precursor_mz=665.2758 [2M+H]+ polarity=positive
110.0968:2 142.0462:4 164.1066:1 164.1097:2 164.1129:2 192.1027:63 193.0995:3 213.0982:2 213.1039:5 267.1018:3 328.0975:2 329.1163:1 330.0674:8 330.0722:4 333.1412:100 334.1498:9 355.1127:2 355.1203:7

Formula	C18H18F2N2O2
Precursor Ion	C36H37F4N4O4+
Rdbe	10
Smiles	C#CC1CCCN(C(=O)C2CC(=O)N(c3ccc(F)c(F)c3)C2)C1
Instrument	Bruker timsTOF Pro 2
Collision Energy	40 eV
Ccs	250.8
